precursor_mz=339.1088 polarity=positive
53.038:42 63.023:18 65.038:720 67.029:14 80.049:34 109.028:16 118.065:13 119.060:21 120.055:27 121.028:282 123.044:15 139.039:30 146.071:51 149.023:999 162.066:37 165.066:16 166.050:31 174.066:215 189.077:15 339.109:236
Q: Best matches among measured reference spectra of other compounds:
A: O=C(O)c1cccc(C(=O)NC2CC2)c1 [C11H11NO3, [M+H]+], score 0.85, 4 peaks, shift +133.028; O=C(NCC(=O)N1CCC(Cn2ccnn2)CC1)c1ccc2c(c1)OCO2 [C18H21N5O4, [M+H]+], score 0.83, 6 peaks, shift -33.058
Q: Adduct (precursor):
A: [M+H]+
Q: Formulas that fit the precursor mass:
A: C17H14N4O4 (+0.1 ppm), C15H16F2N4OS (+0.7 ppm), C14H18ClF3N2O2 (+1.9 ppm), C13H18F3N2O3P (+2.4 ppm); 43 CHNOPSFCl formulas within 5 ppm
Q: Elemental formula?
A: C17H14N4O4
Q: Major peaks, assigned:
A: 174.066 C9H8N3O+; 166.050 C8H8NO3+; 162.066 C8H8N3O+; 149.023 C8H5O3+; 146.071 C8H8N3+; 121.028 C7H5O2+; 65.038 C5H5+
Q: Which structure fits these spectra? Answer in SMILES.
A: c1c[nH]n2c(=O)c3c(nc12)CCN(C(=O)c1ccc2c(c1)OCO2)C3
Q: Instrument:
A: Orbitrap ID-X, MSn scans merged into one pseudo-MS2
Q: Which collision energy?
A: NCE 20/30/40/60 merged
